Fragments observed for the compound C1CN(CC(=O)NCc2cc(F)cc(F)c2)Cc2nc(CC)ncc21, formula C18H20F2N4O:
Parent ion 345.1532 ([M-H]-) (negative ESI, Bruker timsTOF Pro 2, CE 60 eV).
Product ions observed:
30-100%	93.0142 [C6H2F-],113.0206 [C6H3F2-]
5-30%	73.0071 [C6H-]
0-5%	127.0350 [C7H5F2-],155.0269,155.0324 [C8H5F2O-]
CCS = 187.7
